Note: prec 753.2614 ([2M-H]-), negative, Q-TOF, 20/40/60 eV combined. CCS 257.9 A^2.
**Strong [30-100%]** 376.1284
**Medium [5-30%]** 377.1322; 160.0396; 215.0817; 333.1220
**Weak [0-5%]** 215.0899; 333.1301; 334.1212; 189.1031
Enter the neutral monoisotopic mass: 377.1351. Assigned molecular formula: C19H18F3N3O2. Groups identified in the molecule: amide; urea; benzene ring; trifluoromethyl. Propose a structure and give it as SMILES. CC(=O)Nc1cccc2c1CCN(C(=O)Nc1ccc(C(F)(F)F)cc1)C2.
